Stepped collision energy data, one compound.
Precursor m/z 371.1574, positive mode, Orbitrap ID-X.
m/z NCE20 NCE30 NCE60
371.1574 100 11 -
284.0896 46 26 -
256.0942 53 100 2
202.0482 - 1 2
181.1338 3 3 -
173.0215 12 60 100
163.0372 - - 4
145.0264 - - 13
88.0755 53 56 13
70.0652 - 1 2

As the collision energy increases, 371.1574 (C18H22F3N2O3+) gives way to 173.0215 (C8H4F3O+) as the dominant ion.
{"adduct": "[M+H]+", "fragments": "284.0896 C14H13F3NO2+, 256.0942 C13H13F3NO+, 173.0215 C8H4F3O+, 145.0264 C7H4F3+, 88.0755 C4H10NO+", "formula": "C18H21F3N2O3", "smiles": "O=C(c1cccc(C(F)(F)F)c1)N1CCC(C(=O)N2CCOCC2)CC1"}
